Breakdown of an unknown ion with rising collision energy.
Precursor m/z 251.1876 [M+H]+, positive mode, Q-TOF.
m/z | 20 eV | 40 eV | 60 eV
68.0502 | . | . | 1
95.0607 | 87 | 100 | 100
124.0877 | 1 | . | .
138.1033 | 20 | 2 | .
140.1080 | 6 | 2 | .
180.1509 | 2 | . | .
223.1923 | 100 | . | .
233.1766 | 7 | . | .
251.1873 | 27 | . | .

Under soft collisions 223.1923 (C12H23N4+) leads; under hard collisions 95.0607 (C5H7N2+) leads.
Question: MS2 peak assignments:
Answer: 223.1923 C12H23N4+, 138.1033 C7H12N3+, 95.0607 C5H7N2+
Question: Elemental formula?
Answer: C13H22N4O
Question: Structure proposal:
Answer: CCCC1(C)C(=O)NCCN1Cc1ccn(C)n1
Question: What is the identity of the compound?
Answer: 3-methyl-4-[(1-methyl-1H-pyrazol-3-yl)methyl]-3-propylpiperazin-2-one
